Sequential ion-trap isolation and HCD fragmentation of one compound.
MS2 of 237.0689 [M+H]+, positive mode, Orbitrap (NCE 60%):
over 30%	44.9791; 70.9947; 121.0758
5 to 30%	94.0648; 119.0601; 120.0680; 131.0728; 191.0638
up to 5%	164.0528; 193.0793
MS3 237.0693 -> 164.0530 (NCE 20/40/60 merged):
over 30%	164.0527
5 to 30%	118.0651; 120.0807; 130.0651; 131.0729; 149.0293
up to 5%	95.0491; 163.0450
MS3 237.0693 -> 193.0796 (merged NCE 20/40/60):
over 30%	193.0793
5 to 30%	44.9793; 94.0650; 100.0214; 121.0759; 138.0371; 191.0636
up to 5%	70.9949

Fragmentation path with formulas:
C11H13N2O2S+ -(CO2)-> C10H13N2S+
1. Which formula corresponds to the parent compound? C11H12N2O2S
2. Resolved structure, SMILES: Cc1ccc(C)n1-c1nc(CC(=O)O)cs1
